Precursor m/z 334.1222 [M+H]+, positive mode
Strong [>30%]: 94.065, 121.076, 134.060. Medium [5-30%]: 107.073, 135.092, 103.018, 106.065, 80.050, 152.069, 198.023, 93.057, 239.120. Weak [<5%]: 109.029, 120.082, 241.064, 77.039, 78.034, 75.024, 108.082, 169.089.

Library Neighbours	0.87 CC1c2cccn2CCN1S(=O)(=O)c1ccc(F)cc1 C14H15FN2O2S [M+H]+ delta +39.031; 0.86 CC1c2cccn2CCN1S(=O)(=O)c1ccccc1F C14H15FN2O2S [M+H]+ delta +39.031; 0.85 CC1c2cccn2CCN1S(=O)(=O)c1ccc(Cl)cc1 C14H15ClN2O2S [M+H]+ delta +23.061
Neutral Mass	333.1147
Formula	C16H19N3O3S
Smiles	CNC(=O)c1ccc(S(=O)(=O)N2CCn3cccc3C2C)cc1
Instrument	Bruker timsTOF Pro 2
Collision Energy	40 eV
Ccs	178.2
